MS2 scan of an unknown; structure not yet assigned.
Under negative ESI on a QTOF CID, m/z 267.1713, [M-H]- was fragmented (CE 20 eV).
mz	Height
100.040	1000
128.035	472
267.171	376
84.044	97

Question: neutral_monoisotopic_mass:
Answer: 268.1787
Question: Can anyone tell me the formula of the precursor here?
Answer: C14H23N2O3-
Question: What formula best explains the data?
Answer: C14H24N2O3
Question: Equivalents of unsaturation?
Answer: 4
Question: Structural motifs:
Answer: carboxylic acid; amide; tertiary amine; piperidine
Question: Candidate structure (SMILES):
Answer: CN(CC(=O)O)CC(=O)N1CCCC2CCCCC21
